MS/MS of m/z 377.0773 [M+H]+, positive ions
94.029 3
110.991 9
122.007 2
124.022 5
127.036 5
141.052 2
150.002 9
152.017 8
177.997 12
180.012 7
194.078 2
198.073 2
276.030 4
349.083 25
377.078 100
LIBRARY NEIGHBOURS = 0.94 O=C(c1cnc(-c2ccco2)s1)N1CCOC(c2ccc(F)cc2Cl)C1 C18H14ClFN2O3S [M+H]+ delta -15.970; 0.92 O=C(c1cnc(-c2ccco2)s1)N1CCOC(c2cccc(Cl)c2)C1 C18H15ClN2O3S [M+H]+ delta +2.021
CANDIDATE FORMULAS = C18H14F2N2O3S (+1.9 ppm), C12H16F4N2O5S (-4.2 ppm), C17H22Cl2O3S (+8.9 ppm), C17H22ClFO2S2 (-8.9 ppm), C15H16ClF3N4S (-9.6 ppm); 176 CHNOPSFCl formulas within 10 ppm
FORMULA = C18H14F2N2O3S
FRAGMENTS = 349.083 C17H15F2N2O2S+, 276.030 C14H8F2NOS+, 127.036 C7H5F2+
SMILES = O=C(c1cnc(-c2ccco2)s1)N1CCOC(c2ccc(F)cc2F)C1
INSTRUMENT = Bruker timsTOF Pro 2
COLLISION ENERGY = 40 eV
CCS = 184.5
